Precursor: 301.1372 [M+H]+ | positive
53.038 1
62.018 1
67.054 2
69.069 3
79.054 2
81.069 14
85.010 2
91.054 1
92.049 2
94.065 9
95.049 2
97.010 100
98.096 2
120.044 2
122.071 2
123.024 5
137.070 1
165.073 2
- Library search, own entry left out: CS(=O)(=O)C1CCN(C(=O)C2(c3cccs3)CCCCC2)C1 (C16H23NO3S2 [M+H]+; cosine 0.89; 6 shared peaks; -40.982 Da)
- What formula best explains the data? C17H20N2OS
- Assign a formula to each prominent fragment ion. 97.010 C5H5S+, 94.065 C6H8N+, 81.069 C6H9+
- Best-matching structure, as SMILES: O=C(NCC1(c2cccs2)CCCC1)Nc1ccccc1
- MS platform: Orbitrap ID-X
- Energy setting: NCE 60
